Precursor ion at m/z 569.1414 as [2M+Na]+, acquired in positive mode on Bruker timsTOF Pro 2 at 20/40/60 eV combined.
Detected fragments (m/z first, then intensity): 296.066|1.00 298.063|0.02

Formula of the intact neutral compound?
C12H16ClNO4
